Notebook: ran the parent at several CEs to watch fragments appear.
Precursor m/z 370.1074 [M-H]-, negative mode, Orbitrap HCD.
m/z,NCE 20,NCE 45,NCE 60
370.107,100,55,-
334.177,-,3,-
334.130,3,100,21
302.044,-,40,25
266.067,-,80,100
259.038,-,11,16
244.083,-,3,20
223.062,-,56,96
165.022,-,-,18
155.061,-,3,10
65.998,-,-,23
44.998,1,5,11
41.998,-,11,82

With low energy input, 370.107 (C18H17ClN5O2-) is the prominent product ion; with high energy input, 266.067 (C13H8N5O2-) is.
Annotate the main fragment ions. 334.130 C18H16N5O2-, 302.044 C13H9ClN5O2-, 266.067 C13H8N5O2-, 244.083 C11H10N5O2-, 41.998 CNO-. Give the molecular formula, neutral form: C18H18ClN5O2. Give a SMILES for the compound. O=c1[nH]c2nc(NCc3ccccc3Cl)ncc2c(=O)n1C1CCCC1. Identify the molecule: 7-[(2-chlorobenzyl)amino]-3-cyclopentylpyrimido[4,5-d]pyrimidine-2,4(1H,3H)-dione.
